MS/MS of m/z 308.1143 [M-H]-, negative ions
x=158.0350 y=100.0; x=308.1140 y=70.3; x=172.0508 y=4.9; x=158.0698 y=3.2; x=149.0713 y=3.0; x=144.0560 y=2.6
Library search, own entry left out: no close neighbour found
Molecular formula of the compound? C16H15N5O2
Any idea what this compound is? 6-[4-(2-Methoxypyridin-4-yl)-3-oxopiperazin-1-yl]pyridine-3-carbonitrile
Give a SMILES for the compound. COc1cc(N2CCN(c3ccc(C#N)cn3)CC2=O)ccn1
Instrument: Orbitrap ID-X
CE: 20% (normalized)
